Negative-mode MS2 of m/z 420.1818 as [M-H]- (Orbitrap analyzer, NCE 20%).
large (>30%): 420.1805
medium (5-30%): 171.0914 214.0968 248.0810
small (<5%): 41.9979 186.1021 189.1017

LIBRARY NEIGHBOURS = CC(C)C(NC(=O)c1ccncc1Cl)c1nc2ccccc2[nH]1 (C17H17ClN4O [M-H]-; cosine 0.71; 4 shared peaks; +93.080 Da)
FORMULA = C26H23N5O
GROUPS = amide; benzene ring; pyridine; imidazole
SMILES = c1(C(NC(=O)c2cc(-c3cccnc3)nc3ccccc23)C(C)C)nc2ccccc2[nH]1
